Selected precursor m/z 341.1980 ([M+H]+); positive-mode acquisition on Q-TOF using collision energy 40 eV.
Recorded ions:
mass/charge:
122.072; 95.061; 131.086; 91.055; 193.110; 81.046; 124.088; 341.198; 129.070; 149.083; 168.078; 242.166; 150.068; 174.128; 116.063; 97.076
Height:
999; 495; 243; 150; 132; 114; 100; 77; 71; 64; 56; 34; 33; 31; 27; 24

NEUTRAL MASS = 340.1899
PRECURSOR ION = C19H25N4O2+
DIAGNOSTIC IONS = 91.055 = benzyl/tropylium
FORMULA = C19H24N4O2
GROUPS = amide; aniline nitrogen; benzene ring; morpholine; pyrimidine
SMILES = CNc1nc(C)cc(C(=O)N2CCOC(CCc3ccccc3)C2)n1
